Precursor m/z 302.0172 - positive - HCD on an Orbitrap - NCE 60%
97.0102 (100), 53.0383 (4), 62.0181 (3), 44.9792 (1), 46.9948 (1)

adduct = [M+H]+
formula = C13H13Cl2NOS
precursor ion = C13H14Cl2NOS+
fragments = 97.0102 C5H5S+
rdbe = 7
smiles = COc1c(Cl)cc(Cl)cc1CNCc1cccs1
